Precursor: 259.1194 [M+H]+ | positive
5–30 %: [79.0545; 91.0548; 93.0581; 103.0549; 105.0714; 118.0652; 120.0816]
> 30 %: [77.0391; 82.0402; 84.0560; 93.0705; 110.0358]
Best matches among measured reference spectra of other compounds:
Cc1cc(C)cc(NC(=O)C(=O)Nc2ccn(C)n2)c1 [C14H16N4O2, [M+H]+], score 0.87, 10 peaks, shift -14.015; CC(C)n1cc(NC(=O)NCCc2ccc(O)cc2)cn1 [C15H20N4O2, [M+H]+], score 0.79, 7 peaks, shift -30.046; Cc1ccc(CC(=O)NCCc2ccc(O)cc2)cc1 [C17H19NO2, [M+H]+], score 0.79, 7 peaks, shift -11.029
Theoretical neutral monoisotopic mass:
258.1117
Candidate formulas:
C13H14N4O2 (+1.7 ppm), C10H18ClF3N2 (+4.1 ppm), C12H19ClN2O2 (-5.4 ppm), C10H20F2O3S (+7.8 ppm); 17 CHNOPSFCl formulas within 10 ppm
Identify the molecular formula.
C13H14N4O2
Molecular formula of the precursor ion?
C13H15N4O2+
Write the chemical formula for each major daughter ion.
110.0358 C4H4N3O+, 103.0549 C8H7+, 93.0705 C7H9+, 91.0548 C7H7+, 84.0560 C3H6N3+, 82.0402 C3H4N3+, 79.0545 C6H7+, 77.0391 C6H5+
Peaks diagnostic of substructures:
91.0548 = benzyl/tropylium, 77.0391 = phenyl
Best-matching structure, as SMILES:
C(C)c1ccc(NC(=O)C(=O)Nc2cc[nH]n2)cc1
MS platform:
Bruker timsTOF Pro 2
Which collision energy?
60 eV
CCS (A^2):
168.9
